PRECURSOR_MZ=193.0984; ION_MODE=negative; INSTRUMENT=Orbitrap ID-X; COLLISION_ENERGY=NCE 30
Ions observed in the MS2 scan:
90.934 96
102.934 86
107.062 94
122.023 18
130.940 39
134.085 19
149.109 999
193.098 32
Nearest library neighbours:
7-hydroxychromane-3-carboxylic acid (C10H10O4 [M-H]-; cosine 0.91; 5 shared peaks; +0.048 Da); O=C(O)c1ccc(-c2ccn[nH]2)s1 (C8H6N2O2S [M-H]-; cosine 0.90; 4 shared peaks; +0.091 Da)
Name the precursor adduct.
[M-H]-
Anyone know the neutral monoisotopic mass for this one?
194.1055
Formulas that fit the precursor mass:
C10H14N2O2 (+0.8 ppm)
Which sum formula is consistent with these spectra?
C10H14N2O2
Report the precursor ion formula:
C10H13N2O2-
Connectivity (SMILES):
Cc1cn2c(n1)C(C)CC(C(=O)O)C2
